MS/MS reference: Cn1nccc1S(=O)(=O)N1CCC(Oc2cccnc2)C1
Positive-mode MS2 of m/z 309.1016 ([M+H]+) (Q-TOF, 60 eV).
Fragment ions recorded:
[145.007, 3] (C4H5N2O2S+)
[97.043, 16]
[96.045, 100] (C5H6NO+)
[78.034, 7] (C5H4N+)
[68.050, 7] (C4H6N+)
Collision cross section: 167.0
